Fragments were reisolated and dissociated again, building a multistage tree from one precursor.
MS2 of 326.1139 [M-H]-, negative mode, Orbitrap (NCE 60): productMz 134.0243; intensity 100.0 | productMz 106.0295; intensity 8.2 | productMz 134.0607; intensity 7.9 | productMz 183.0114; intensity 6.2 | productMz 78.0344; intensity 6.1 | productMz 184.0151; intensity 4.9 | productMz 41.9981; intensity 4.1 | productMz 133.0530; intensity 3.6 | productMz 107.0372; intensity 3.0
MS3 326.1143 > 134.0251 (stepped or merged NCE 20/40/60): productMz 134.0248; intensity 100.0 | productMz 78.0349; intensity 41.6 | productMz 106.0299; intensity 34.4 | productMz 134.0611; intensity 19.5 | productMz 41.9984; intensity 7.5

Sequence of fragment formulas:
C17H16N3O4- -(C10H12N2O2)-> C7H4NO2-
FORMULA: C17H17N3O4
SMILES: NC(=O)COc1ccc(NC(=O)c2cc(C3CC3)[nH]c(=O)c2)cc1
